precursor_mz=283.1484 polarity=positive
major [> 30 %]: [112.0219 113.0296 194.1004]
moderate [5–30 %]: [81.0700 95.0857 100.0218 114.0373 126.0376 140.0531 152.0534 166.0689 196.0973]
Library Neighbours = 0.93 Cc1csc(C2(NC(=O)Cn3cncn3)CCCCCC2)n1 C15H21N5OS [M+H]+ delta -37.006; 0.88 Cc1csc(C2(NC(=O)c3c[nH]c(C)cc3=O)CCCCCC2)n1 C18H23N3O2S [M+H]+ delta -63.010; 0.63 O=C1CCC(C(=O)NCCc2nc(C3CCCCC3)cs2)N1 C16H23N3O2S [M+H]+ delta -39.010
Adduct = [M+H]+
Formula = C14H22N2O2S
Smiles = COCC(=O)NC1(c2nc(C)cs2)CCCCCC1
Instrument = Bruker timsTOF Pro 2
Collision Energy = 40 eV
Ccs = 163.3
